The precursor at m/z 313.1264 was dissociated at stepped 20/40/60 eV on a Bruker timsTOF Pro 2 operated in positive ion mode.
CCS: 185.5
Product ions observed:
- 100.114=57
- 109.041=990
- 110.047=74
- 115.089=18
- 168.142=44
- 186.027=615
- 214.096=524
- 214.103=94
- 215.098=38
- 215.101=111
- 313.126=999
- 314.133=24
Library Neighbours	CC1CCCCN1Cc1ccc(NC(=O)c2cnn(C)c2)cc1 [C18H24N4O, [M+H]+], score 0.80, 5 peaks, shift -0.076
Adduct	[M+Na]+
Neutral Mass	290.1379
Formula	C14H18N4O3
Smiles	NC(=O)c1ccc(NC(=O)N2CCOCC3(CC3)C2)cn1
